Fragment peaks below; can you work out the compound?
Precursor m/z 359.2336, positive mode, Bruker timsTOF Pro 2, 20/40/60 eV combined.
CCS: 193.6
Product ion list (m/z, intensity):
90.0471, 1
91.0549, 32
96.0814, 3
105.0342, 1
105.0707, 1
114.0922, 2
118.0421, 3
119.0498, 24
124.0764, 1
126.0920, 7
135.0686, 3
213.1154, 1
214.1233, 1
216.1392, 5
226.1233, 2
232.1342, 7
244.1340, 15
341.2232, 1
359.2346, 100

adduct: [M+H]+
formula: C21H30N2O3
groups: amide; alcohol; tertiary amine; benzene ring; piperidine
smiles: O=C(c1ccc(CN2CCC(CO)CC2)cc1)N1CCCC2COCC21
